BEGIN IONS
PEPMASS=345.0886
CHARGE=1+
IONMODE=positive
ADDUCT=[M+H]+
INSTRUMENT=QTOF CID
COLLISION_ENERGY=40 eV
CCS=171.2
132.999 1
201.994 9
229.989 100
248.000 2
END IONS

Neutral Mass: 344.0806
Formula: C15H15F3N2O2S
Smiles: O=C(c1cccc2sc(C(F)(F)F)nc12)N1CCC(CCO)C1
Name: 2-{1-[2-(trifluoromethyl)-1,3-benzothiazole-4-carbonyl]pyrrolidin-3-yl}ethan-1-ol
